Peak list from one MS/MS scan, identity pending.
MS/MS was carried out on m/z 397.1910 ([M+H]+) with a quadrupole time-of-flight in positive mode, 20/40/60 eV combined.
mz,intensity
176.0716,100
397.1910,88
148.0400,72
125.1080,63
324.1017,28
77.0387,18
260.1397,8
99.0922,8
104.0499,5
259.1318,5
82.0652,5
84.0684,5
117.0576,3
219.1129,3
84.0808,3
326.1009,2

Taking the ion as [M+H]+, the neutral mass is 397.1910 - 1.0073 = 396.1837 Da.
formula_candidates=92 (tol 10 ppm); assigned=C18H28N4O4S; error=+1.5 ppm; rdbe=7
Peak-by-peak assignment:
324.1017 C14H18N3O4S+, loss of diethylamine (C4H11N)
260.1397 C14H18N3O2+, loss of C4H11NO2S
176.0716 C10H10NO2+, loss of C8H19N3O2S
148.0400 C8H6NO2+, loss of C10H23N3O2S
125.1080 C7H13N2+, loss of C11H16N2O4S
104.0499 C7H6N+, loss of C11H23N3O4S
99.0922 C5H11N2+, loss of C13H18N2O4S
82.0652 C5H8N+, loss of C13H21N3O4S
77.0387 C6H5+, loss of C12H24N4O4S; phenyl
These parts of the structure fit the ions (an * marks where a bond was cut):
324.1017 *S(=O)(=O)N1CCN(CCCn2c(=O)oc3ccccc32)CC1
260.1397 *N1CCN(CCCn2c(=O)oc3ccccc32)CC1
176.0716 *CCCn1c(=O)oc2ccccc21
148.0400 *Cn1c(=O)oc2ccccc21
Spectrum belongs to N,N-diethyl-4-[3-(2-oxo-2,3-dihydro-1,3-benzoxazol-3-yl)propyl]piperazine-1-sulfonamide (C18H28N4O4S); structure given as CCN(CC)S(=O)(=O)N1CCN(CCCn2c(=O)oc3ccccc32)CC1.
